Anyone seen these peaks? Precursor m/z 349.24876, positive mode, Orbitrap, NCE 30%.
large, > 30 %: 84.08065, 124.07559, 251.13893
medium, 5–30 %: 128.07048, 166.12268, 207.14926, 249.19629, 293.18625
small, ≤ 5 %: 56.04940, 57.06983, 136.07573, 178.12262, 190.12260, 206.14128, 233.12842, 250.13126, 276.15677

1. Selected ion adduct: [M+H]+
2. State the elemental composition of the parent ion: C20H33N2O3+
3. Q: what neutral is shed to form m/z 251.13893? C7H14
4. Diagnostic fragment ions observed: 84.08065 = tetrahydropyridinium (piperidine type)
5. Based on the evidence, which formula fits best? C20H32N2O3
6. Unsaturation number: 6
7. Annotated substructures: aniline nitrogen; carbamate; benzene ring; piperidine
8. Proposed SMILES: Cc1cc(N)c(OC(C)C)cc1C1CCN(C(=O)OC(C)(C)C)CC1
